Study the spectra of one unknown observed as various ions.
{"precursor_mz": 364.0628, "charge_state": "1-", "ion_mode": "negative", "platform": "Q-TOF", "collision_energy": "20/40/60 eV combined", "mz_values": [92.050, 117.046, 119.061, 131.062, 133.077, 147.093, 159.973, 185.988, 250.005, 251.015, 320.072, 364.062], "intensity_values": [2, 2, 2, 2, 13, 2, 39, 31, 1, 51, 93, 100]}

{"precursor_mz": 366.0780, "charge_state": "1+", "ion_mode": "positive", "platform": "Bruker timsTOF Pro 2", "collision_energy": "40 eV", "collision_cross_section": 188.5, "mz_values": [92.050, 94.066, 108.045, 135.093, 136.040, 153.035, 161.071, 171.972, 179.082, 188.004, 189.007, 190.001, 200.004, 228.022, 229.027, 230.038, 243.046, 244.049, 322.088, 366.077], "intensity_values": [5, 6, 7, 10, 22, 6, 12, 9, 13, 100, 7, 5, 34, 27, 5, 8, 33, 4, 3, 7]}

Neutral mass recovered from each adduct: 365.0701 from 364.0628 as [M-H]-, 365.0707 from 366.0780 as [M+H]+.
Question: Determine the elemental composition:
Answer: C17H17Cl2N3O2
Question: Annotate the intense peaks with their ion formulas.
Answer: from the [M+H]+ precursor, 243.046 C11H13Cl2N2+, 200.004 C9H8Cl2N+, 188.004 C8H8Cl2N+, 179.082 C9H11N2O2+, 136.040 C7H6NO2+
Question: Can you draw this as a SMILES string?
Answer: O=C(O)c1cccnc1CN1CCN(c2ccc(Cl)c(Cl)c2)CC1
